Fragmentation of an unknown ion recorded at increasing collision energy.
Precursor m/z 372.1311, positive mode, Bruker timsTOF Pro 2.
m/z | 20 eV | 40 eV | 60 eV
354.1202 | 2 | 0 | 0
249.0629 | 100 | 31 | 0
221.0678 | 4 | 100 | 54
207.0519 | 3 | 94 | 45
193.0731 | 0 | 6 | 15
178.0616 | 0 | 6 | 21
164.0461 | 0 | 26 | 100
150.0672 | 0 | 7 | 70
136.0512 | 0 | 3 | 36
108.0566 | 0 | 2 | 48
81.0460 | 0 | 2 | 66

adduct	[M+H]+
fragments	249.0629 C10H9N4O4+, 221.0678 C9H9N4O3+, 207.0519 C8H7N4O3+, 193.0731 C8H9N4O2+
formula	C17H17N5O5
smiles	COc1ccccc1NC(=O)CCc1nc2c(=O)[nH]c(=O)n(C)c2nc1O
name	3-(7-hydroxy-1-methyl-2,4-dioxo-1,2,3,4-tetrahydropteridin-6-yl)-N-(2-methoxyphenyl)propanamide
